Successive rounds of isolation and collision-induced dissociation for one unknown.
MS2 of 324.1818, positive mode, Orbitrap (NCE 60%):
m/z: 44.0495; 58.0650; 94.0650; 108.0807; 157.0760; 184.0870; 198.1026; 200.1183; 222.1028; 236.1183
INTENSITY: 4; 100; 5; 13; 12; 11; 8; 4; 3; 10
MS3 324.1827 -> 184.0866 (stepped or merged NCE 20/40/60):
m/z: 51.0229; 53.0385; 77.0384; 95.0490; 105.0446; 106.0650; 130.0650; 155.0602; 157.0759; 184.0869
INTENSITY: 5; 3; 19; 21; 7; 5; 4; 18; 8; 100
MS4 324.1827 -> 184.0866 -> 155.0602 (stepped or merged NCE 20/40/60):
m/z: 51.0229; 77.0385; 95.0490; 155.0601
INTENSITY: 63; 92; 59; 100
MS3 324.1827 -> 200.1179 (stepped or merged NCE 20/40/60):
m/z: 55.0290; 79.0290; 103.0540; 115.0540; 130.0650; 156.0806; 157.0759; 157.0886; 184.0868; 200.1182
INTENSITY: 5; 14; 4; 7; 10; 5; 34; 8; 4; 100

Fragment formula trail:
C18H22N5O+ -(C7H12N2O)-> C11H10N3+ -(CH3N)-> C10H7N2+
C18H22N5O+ -(C6H8N2O)-> C12H14N3+
Question: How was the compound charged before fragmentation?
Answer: [M+H]+
Question: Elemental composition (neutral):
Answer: C18H21N5O
Question: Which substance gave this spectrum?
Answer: 2-[5-(6-phenylpyridazin-3-yl)-octahydropyrrolo[3,4-c]pyrrol-2-yl]acetamide
Question: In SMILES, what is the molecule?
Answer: NC(=O)CN1CC2CN(c3ccc(-c4ccccc4)nn3)CC2C1
